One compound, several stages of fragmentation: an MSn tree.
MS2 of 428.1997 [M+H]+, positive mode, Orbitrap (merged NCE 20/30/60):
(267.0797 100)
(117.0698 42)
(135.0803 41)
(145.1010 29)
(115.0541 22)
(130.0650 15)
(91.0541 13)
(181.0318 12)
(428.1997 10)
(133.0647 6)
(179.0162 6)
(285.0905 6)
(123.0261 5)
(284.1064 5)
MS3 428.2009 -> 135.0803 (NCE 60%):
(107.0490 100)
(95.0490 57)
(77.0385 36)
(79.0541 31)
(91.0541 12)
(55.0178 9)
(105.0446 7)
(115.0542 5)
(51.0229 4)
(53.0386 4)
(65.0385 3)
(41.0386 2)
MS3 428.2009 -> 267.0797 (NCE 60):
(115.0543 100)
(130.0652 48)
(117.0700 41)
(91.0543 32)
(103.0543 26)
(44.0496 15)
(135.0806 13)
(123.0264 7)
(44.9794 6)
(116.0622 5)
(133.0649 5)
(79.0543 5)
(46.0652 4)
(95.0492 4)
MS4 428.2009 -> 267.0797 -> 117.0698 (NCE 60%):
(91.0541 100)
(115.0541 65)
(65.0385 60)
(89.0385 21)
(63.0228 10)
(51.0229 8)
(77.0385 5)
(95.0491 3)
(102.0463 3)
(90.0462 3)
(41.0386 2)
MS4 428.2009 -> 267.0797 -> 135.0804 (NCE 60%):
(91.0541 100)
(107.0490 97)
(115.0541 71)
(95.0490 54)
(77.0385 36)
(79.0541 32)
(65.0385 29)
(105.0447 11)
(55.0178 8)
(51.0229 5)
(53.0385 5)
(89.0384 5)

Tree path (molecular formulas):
C23H30N3O3S+ -(C11H15N)-> C12H15N2O3S+ -(C3H6N2O3S)-> C9H9+
Formula: C23H29N3O3S
Smiles: CN(C)S(=O)(=O)c1cccc2c1CCN(C(=O)NCC1(Cc3ccccc3)CC1)C2
